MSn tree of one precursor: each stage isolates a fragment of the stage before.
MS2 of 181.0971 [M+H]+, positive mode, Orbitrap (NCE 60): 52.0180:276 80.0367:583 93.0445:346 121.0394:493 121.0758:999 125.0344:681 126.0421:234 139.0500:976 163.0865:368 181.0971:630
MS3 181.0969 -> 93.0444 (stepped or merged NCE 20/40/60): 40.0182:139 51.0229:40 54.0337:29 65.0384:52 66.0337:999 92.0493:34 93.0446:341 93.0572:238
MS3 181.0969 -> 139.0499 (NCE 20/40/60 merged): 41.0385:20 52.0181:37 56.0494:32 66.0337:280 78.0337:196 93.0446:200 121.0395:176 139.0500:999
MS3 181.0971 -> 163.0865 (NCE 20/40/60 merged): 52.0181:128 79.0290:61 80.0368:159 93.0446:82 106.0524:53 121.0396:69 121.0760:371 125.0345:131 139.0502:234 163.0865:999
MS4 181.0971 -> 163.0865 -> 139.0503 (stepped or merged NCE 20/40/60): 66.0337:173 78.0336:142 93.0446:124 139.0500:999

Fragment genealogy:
C9H13N2O2+ -(C4H8O2)-> C5H5N2+
C9H13N2O2+ -(C3H6)-> C6H7N2O2+
C9H13N2O2+ -(H2O)-> C9H11N2O+
FORMULA: C9H12N2O2
SMILES: CC1CCCc2nc(C(=O)O)cn21
